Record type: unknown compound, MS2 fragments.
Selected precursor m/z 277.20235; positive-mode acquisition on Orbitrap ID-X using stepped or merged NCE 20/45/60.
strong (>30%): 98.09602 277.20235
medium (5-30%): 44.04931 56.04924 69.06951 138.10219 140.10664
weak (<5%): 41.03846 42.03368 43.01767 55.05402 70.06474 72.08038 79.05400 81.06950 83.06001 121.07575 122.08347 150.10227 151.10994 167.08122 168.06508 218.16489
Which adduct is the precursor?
[M+H]+
Give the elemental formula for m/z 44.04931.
C2H6N+
Formula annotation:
C15H24N4O
RDBE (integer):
6
Top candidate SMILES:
CCc1nc(C)cc(NCC2CCN(C(C)=O)CC2)n1
